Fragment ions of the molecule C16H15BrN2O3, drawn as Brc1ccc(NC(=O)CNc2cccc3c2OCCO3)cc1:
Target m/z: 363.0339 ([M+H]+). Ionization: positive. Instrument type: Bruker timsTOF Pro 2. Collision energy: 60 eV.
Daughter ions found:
M/Z: 81.035 93.035 95.037 109.029 120.045 136.041 149.047 164.072
Relative: 13 6 4 29 4 100 4 98
ion: [C5H5O+] [C6H5O+] [C5H5NO+] [C6H5O2+] [C7H6NO+] [C7H6NO2+] [C8H7NO2+] [C9H10NO2+]
